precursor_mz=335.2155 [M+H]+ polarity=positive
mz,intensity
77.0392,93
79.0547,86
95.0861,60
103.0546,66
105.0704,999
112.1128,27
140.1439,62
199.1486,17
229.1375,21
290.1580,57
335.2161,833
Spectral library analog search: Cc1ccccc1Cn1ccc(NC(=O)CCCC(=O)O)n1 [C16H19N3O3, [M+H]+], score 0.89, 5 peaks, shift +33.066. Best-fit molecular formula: C19H30N2OS. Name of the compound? N-{4-[(dimethylamino)methyl]cyclohexyl}-2-{[(3-methylphenyl)methyl]sulfanyl}acetamide. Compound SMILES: Cc1cccc(CSCC(=O)NC2CCC(CN(C)C)CC2)c1. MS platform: Bruker timsTOF Pro 2. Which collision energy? 20/40/60 eV combined. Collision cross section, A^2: 190.2.
